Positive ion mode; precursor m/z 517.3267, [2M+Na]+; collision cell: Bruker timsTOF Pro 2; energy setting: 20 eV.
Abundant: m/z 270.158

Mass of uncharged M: 247.1685. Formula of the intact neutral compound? C14H21N3O. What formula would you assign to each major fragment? 270.158 C14H21N3NaO+.
